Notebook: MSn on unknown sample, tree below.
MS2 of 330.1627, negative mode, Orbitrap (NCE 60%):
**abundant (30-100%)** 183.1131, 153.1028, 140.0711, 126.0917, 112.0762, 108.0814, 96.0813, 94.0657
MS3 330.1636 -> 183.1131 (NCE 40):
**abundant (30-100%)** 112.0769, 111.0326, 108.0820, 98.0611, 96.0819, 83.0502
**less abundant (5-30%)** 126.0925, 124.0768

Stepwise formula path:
C15H22F2N3O3- -(C6H7F2NO)-> C9H15N2O2-
1. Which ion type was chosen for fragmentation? [M-H]-
2. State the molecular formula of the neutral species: C15H23F2N3O3
3. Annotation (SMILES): CNC(=O)C12CCOCC1CN(C(=O)NC1CCC(F)(F)C1)C2
